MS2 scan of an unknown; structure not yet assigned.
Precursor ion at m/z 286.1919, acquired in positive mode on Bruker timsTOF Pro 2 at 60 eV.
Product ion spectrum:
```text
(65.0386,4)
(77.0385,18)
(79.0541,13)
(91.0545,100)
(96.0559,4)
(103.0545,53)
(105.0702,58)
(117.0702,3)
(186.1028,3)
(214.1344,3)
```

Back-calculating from [M+H]+, 286.1919 - 1.0073 yields a neutral mass of 285.1846 Da.
Formula: C17H23N3O, +1.8 ppm, RDBE 8 (one of 10 candidates at 10 ppm).
Diagnostic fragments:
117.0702 C9H9+, loss of C8H15N3O
96.0559 C4H6N3+, loss of C13H18O
79.0541 C6H7+, loss of C11H17N3O
77.0385 C6H5+, loss of C11H19N3O; phenyl
The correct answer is 2-ethyl-N-(1-ethyl-1H-pyrazol-4-yl)-2-phenylbutanamide, C17H23N3O, SMILES CCn1cc(NC(=O)C(CC)(CC)c2ccccc2)cn1.
